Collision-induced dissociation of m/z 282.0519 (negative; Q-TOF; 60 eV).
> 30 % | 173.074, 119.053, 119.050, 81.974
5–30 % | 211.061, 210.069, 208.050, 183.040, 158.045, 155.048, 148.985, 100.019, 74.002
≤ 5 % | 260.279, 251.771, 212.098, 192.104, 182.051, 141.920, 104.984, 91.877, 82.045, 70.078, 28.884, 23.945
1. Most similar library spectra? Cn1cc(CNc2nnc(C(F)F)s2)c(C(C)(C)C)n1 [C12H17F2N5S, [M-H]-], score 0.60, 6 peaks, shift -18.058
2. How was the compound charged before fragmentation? [M-H]-
3. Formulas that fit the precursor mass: C12H11F2N3OS (+0.3 ppm), C8H15Cl2N5O2 (-3.9 ppm), C13H12F2NO2P (+6.4 ppm), C13H14ClNO4 (-6.9 ppm), C10H5N9O2 (+9.0 ppm); 36 CHNOPSFCl formulas within 10 ppm
4. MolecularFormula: C12H11F2N3OS
5. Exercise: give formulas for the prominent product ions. 119.050 C8H7O-, 100.019 C7H2N-
6. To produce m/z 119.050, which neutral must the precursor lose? C4H3F2N3S
7. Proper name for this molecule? 5-(difluoromethyl)-N-[(2,3-dihydro-1-benzofuran-5-yl)methyl]-1,3,4-thiadiazol-2-amine
8. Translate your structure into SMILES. FC(F)c1nnc(NCc2ccc3c(c2)CCO3)s1
